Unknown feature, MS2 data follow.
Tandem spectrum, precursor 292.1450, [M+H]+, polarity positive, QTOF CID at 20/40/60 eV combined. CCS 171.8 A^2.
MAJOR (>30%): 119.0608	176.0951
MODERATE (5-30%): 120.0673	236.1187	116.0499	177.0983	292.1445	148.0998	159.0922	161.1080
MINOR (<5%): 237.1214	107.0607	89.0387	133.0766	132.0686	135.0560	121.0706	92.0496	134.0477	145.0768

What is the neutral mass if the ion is [M+H]+? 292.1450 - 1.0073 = 291.1377 Da.
Only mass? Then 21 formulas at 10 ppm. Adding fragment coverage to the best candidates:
C18H17N3O +1.9 ppm, 86%
C15H18FN3O2 -2.0 ppm, 78%
C8H15F2N9O +3.3 ppm, 82%
The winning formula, C18H17N3O, shows a +1.9 ppm deviation and RDBE 12.
Main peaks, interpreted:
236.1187 C15H14N3+, loss of C3H4O
176.0951 C10H12N2O+, loss of C8H6N
148.0998 C9H12N2+, loss of C9H6NO
119.0608 C7H7N2+, loss of C11H11NO
116.0499 C8H6N+, loss of C10H12N2O
Substructures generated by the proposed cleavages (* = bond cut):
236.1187 *CN(Cc1cccc(C#N)c1)c1ccccc1N*
176.0951 *N1CC(C)C(=O)Nc2ccccc21
116.0499 *Cc1cccc(C#N)c1
These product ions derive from c1ccc(CN2CC(C)C(=O)Nc3ccccc32)cc1C#N, molecular formula C18H17N3O.
